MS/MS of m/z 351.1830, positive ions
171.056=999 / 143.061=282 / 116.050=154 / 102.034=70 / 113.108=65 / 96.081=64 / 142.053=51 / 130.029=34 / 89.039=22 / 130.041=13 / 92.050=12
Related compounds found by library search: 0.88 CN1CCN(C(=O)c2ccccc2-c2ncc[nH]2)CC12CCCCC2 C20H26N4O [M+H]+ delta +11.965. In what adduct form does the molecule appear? [M+H]+. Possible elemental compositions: C9H25ClF2N8O2 (0.0 ppm), C14H28Cl2N6 (+1.4 ppm), C20H22N4O2 (+4.1 ppm), C18H32Cl2O2 (-6.3 ppm), C19H26O6 (+8.0 ppm); 43 CHNOPSFCl formulas within 10 ppm. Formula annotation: C20H22N4O2. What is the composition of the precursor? C20H23N4O2+. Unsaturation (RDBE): 12. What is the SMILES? O=C(C1CC1)N1CC2CCC(C1)N2C(=O)c1ccccc1-c1ncc[nH]1. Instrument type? Bruker timsTOF Pro 2. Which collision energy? 60 eV. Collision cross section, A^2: 179.8.
